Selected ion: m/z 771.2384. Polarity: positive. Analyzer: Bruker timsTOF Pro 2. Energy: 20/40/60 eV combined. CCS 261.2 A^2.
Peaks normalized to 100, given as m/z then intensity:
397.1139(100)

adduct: [2M+Na]+
formula: C20H17F3N2O2
precursor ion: C40H34F6N4NaO4+
